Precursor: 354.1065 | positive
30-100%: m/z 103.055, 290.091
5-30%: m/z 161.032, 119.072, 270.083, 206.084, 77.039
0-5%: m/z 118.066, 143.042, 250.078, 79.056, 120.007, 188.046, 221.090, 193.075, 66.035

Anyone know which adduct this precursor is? [M+H]+. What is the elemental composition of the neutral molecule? C16H14F3N3O3. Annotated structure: Cc1cc(C(=O)NC(Cc2ccccc2)C(=O)O)nc(C(F)(F)F)n1. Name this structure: (2R)-2-{[6-methyl-2-(trifluoromethyl)pyrimidin-4-yl]formamido}-3-phenylpropanoic acid. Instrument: Bruker timsTOF Pro 2. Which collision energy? 40 eV. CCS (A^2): 174.3.
